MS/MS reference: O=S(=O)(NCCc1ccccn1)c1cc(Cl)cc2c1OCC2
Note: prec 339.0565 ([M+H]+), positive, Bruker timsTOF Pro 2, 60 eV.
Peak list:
78.0347(21) [C5H4N+]
89.0393(32) [C7H5+]
99.0001(18) [C5H4Cl+]
106.0660(50) [C7H8N+]
118.0419(13)
119.0611(12) [C7H7N2+]
125.0161(100)
153.0108(18) [C8H6ClO+]
